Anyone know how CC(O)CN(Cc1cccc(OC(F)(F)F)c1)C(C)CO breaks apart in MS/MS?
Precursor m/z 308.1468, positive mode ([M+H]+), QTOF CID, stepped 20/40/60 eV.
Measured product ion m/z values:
68.995(6),
83.029(15),
109.045(39),
116.108(5),
175.037(100),
232.095(4),
290.137(10),
308.148(80)
Collision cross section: 164.8
